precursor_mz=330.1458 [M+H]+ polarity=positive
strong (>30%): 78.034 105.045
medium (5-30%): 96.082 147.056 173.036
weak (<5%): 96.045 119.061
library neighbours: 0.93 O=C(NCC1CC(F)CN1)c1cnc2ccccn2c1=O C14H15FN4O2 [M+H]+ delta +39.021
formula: C17H19N3O4
fragments: 173.036 C9H5N2O2+, 147.056 C8H7N2O+, 96.082 C6H10N+, 96.045 C5H6NO+, 78.034 C5H4N+
rdbe: 10
groups: carboxylic acid, amide, pyridine, piperidine, pyrimidine
smiles: O=C(O)CCC1CCCN(C(=O)c2cnc3ccccn3c2=O)C1
instrument: Bruker timsTOF Pro 2
collision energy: 60 eV
ccs: 172.9
